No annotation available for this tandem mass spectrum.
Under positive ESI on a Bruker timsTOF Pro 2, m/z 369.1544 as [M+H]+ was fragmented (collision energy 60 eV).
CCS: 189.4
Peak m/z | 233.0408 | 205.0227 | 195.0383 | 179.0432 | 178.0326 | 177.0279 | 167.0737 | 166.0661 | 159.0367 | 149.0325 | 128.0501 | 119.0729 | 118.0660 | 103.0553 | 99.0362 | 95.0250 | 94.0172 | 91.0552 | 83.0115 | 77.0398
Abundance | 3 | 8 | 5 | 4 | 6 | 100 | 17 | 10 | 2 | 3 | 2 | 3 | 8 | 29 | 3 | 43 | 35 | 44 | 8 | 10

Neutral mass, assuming [M+H]+: 369.1544 - 1.0073 = 368.1471 Da.
Mass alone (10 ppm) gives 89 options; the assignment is C17H19F3N4O2, error +3.0 ppm, RDBE 9.
Sub-formulas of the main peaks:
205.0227 C7H4F3N2O2+, loss of C10H16N2
179.0432 C6H6F3N2O+, loss of C11H14N2O
177.0279 C6H4F3N2O+, loss of C11H16N2O
83.0115 C2H2F3+, loss of C15H18N4O2
Assign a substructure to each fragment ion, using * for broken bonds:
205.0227 *C(=O)c1ccc(OCC(F)(F)F)nn1
179.0432 *c1ccc(OCC(F)(F)F)nn1
177.0279 *c1ccc(OCC(F)(F)F)nn1
83.0115 *CC(F)(F)F
Match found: C17H19F3N4O2 / CN(C)C(CNC(=O)c1ccc(OCC(F)(F)F)nn1)c1ccccc1
